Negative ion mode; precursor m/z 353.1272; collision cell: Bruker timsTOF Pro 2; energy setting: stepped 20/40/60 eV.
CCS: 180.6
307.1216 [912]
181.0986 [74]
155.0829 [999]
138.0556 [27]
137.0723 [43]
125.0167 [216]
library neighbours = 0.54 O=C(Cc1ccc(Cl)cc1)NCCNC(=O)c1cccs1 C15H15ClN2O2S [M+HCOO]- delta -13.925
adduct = [M+HCOO]-
candidate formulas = C16H21ClN2O2 (-0.5 ppm), C13H24O6S (-1.2 ppm), C10H21F4N2O2P (+4.3 ppm), C14H17F5N2 (-7.1 ppm), C12H16F4N4O (+9.6 ppm); 34 CHNOPSFCl formulas within 10 ppm
formula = C16H21ClN2O2
smiles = CC(Cc1ccccc1Cl)NC(=O)CNC(=O)C1CC1C
name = N-[1-(2-chlorophenyl)propan-2-yl]-2-[(2-methylcyclopropyl)formamido]acetamide
